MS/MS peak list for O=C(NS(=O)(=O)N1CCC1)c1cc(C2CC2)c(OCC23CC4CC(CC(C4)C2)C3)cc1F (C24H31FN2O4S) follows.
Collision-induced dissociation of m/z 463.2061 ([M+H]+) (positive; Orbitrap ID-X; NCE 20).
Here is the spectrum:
mz = [58.065, 149.132, 301.196, 326.192, 327.176, 463.206]
i = [0.04, 0.62, 0.02, 0.03, 1.00, 0.21]
